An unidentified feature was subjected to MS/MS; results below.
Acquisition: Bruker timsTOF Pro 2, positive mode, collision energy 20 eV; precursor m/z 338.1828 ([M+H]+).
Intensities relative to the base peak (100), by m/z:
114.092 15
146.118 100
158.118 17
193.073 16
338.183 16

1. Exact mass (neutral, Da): 337.1750
2. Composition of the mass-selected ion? C15H24N5O4+
3. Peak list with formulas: 193.073 C8H9N4O2+, 158.118 C8H16NO2+, 146.118 C7H16NO2+, 114.092 C6H12NO+
4. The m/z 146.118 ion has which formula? C7H16NO2+
5. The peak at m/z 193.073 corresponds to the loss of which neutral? C7H15NO2
6. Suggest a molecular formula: C15H23N5O4
7. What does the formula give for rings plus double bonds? 7
8. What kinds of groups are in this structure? methoxy; tertiary amine; pyrrolidine; imidazole; pyrimidine
9. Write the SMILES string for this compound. COCC1CC(OC)CN1Cc1nc2c(=O)n(C)c(=O)n(C)c2[nH]1
